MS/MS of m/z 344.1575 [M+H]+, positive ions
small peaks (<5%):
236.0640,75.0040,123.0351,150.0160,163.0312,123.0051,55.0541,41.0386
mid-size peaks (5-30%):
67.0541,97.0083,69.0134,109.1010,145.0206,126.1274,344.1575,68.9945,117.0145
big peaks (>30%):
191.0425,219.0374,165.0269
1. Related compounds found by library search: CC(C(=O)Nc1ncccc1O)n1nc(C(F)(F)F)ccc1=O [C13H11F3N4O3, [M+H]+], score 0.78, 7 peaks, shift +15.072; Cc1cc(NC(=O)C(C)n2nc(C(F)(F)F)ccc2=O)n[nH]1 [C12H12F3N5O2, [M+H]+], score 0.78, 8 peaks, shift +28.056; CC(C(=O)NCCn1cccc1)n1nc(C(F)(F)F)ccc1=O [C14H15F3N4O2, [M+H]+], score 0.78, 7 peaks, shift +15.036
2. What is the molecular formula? C16H20F3N3O2
3. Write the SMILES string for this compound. CC(C(=O)NCCC1=CCCCC1)n1nc(C(F)(F)F)ccc1=O
4. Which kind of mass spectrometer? Orbitrap ID-X, MSn scans merged into one pseudo-MS2
5. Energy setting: NCE 20/30/40/60 merged
